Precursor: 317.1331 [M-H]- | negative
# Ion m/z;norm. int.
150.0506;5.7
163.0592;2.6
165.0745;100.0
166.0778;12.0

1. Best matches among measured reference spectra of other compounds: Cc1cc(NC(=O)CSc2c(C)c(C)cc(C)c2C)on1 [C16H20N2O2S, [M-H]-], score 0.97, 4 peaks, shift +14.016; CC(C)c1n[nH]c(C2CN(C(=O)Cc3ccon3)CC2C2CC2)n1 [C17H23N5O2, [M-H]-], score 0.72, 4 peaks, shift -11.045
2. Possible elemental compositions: C17H22N2O2S (+0.6 ppm), C10H22N8S2 (-1.6 ppm), C11H22ClF3N4O (-9.6 ppm); 45 CHNOPSFCl formulas within 10 ppm
3. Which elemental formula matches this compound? C17H22N2O2S
4. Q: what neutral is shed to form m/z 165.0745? C7H8N2O2
5. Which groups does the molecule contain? amide, thioether, benzene ring
6. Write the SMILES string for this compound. Cc1cc(NC(=O)C(C)Sc2c(C)c(C)cc(C)c2C)on1
7. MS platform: Bruker timsTOF Pro 2
8. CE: 60 eV
9. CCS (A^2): 173.4
